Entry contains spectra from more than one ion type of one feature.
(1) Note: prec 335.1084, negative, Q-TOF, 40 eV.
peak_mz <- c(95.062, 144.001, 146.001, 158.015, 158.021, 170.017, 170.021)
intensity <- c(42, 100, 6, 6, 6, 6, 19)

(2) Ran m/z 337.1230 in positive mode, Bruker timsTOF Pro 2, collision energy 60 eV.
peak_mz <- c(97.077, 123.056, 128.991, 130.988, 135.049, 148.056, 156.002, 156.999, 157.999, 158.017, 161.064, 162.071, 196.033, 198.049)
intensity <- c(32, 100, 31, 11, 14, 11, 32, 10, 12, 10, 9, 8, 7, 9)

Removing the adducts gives 336.1157 from 335.1084 as [M-H]-; 336.1157 from 337.1230 as [M+H]+.
1. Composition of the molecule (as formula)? C16H18ClFN4O
2. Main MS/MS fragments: from the [M-H]- precursor, 144.001 C6H4ClFN-
3. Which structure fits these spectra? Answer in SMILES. C1(NC(=O)c2cc(C)nn2C)CCN(c2ccc(Cl)c(F)c2)C1
